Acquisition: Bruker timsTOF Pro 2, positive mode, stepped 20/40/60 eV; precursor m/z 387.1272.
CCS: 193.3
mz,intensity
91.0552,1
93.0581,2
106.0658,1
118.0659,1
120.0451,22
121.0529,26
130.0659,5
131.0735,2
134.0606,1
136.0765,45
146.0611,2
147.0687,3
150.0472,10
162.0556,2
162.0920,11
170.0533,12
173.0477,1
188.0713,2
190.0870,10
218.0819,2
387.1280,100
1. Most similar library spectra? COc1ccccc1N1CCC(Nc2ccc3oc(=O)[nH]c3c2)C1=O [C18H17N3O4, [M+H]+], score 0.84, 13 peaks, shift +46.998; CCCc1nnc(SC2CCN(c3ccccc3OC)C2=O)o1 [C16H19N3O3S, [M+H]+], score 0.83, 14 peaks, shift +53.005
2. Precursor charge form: [M+H]+
3. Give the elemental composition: C19H16F2N4O3
4. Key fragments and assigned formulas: 170.0533 C7H6F2N3+
5. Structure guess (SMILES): COc1ccccc1N1CC(c2nc(-c3ccc(C(F)F)nc3)no2)CC1=O
